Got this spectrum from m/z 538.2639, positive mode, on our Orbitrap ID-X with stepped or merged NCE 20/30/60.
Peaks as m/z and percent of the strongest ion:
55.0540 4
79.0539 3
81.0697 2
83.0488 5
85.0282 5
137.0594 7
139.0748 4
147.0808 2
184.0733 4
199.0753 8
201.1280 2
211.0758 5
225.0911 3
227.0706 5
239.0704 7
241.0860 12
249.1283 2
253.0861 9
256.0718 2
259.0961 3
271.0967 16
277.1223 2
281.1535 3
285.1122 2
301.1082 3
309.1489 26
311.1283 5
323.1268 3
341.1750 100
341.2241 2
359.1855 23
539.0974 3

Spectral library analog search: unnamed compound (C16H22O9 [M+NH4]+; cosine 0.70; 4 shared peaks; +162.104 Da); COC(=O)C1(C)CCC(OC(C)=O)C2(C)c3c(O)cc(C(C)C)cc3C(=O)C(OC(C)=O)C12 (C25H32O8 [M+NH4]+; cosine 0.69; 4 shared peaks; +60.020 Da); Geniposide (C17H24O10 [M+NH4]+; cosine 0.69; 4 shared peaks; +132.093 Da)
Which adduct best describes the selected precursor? [M+NH4]+
Formula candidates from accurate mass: C32H38ClO2P (+0.5 ppm), C27H36O10 (-1.5 ppm), C26H34ClF5N2O (+4.0 ppm), C21H37F4N2O6P (-4.7 ppm); 163 CHNOPSFCl formulas within 5 ppm
Based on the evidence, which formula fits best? C27H36O10
Fragmentation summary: 359.1855 C21H27O5+; 341.1750 C21H25O4+; 309.1489 C20H21O3+
What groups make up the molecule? phenol, alcohol, methoxy, glycoside, benzene ring
Compound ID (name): Myricanol-15-glucoside
Output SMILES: COc1c2cc(c(OC3OC(CO)C(O)C(O)C3O)c1OC)CCCCC(O)CCc1ccc(O)c-2c1
